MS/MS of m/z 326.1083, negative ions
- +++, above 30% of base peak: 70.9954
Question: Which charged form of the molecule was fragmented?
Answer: [M-H]-
Question: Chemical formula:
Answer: C16H17N5OS
Question: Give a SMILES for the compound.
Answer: Cc1nc(-n2cccc2)sc1C(=O)NC1CCn2nccc2C1
Question: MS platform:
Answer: Orbitrap ID-X
Question: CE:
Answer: NCE 60%
